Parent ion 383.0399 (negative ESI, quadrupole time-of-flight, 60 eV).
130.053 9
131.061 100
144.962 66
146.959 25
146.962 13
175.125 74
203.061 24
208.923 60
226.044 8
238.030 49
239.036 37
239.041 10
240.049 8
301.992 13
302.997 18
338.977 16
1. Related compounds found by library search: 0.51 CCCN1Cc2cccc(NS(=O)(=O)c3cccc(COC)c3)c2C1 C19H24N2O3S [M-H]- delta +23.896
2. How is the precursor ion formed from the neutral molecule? [M-H]-
3. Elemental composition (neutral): C17H18Cl2N2O2S
4. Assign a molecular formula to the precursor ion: C17H17Cl2N2O2S-
5. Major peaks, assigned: 175.125 C11H15N2-; 144.962 C6H3Cl2-; 131.061 C8H7N2-
6. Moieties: tertiary amine; aniline nitrogen; sulfonamide; benzene ring; aryl chloride
7. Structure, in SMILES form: CC(C)N1Cc2cccc(NS(=O)(=O)c3ccc(Cl)cc3Cl)c2C1
